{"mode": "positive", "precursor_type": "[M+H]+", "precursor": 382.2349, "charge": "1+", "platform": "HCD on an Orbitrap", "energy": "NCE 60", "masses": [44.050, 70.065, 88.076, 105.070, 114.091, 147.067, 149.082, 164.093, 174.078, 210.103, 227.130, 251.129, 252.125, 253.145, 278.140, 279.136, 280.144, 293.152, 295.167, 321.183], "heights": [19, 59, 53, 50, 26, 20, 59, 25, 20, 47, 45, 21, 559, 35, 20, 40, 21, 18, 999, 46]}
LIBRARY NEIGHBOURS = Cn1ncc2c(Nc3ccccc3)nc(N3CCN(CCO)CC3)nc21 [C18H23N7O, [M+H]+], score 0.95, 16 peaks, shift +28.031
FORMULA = C20H27N7O
GROUPS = alcohol, tertiary amine, aniline nitrogen, benzene ring, piperazine, pyrazole, pyrimidine
SMILES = Cc1ccc(Nc2nc(N3CCN(CCO)CC3)nc3c2cnn3C)cc1C
